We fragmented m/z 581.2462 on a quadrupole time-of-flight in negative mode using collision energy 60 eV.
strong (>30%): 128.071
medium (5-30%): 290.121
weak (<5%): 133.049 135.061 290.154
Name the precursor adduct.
[2M-H]-
Which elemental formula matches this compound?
C16H18FNO3
Interpreted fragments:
128.071 C6H10NO2-
What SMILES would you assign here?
C(C=Cc1ccc(F)cc1)C(=O)NC1CCC(C(=O)O)C1
